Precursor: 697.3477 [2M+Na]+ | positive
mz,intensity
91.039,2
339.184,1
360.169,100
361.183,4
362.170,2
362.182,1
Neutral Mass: 337.1790
Formula: C20H23N3O2
Fragments: 360.169 C20H23N3NaO2+
Instrument: Bruker timsTOF Pro 2
Collision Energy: 40 eV
Ccs: 259.1
